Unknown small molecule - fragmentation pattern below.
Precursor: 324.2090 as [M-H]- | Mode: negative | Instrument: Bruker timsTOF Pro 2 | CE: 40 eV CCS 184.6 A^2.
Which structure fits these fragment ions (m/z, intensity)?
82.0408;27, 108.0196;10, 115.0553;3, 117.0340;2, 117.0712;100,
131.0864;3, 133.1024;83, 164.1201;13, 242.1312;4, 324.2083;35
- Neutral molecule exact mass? 325.2154
- Any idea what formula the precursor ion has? C20H26N3O-
- Peak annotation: 133.1024 C10H13-; 117.0712 C9H9-; 82.0408 C3H4N3-
- m/z 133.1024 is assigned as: C10H13-
- Assign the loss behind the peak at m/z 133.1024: C10H13N3O
- Which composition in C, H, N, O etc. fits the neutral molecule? C20H27N3O
- Degree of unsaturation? 9
- Functional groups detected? amide, benzene ring, pyrazole
- Structure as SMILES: CC(C)C(C(=O)Nc1ccn(C2CCCCC2)n1)c1ccccc1
